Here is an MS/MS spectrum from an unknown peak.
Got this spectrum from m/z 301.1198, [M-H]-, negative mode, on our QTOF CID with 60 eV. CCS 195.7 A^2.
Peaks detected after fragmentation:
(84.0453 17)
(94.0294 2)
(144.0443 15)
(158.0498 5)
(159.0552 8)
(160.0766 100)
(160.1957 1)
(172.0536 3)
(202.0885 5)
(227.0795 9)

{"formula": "C16H18N2O4", "name": "1-[4-(2-oxopyrrolidin-1-yl)benzamido]cyclobutane-1-carboxylic acid", "smiles": "c1cc(N2CCCC2=O)ccc1C(=O)NC1(C(=O)O)CCC1"}
